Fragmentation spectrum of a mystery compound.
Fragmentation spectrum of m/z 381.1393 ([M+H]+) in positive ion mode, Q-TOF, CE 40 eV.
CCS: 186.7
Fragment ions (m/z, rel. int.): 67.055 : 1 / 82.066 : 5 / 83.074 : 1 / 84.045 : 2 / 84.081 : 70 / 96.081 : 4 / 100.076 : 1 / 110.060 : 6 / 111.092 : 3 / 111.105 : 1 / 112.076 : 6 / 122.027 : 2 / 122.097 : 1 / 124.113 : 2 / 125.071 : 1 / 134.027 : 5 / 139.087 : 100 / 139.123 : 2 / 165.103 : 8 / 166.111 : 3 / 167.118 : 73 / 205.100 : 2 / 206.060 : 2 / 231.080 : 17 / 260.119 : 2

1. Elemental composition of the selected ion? C17H22FN4O3S+
2. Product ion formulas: 167.118 C9H15N2O+; 139.087 C7H11N2O+; 134.027 C4H8NO2S+; 112.076 C6H10NO+; 110.060 C6H8NO+; 96.081 C6H10N+; 84.081 C5H10N+; 82.066 C5H8N+
3. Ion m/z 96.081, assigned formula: C6H10N+
4. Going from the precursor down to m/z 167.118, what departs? C8H7FN2O2S
5. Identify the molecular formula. C17H21FN4O3S
6. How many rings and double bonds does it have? 9
7. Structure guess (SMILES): N#Cc1ccc(CNC(=O)N2CCCC(N3CCCS3(=O)=O)C2)cc1F
